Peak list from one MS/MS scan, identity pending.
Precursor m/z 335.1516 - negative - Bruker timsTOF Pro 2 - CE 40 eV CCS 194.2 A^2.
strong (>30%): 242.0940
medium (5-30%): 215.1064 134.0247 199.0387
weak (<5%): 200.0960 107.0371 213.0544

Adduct [M-H]- -> M = 335.1516 + 1.0073 = 336.1589 Da
Mass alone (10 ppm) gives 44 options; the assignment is C19H20N4O2, error +0.7 ppm, RDBE 12.
Assign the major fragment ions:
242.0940 C13H12N3O2-, loss of C6H7N
199.0387 C10H5N3O2-, loss of C9H14N
134.0247 C7H4NO2-, loss of C12H15N3
Substructures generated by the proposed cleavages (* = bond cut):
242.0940 *Oc1cccc(NC(=O)c2cc(CCC)n[nH]2)c1
199.0387 *Oc1cccc(NC(=O)c2cc(*)n[nH]2)c1
134.0247 *Oc1cccc(NC(*)=O)c1
Identification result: 3-propyl-N-{3-[(pyridin-4-yl)methoxy]phenyl}-1H-pyrazole-5-carboxamide (C19H20N4O2) with SMILES CCCc1cc(C(=O)Nc2cccc(OCc3ccncc3)c2)[nH]n1.
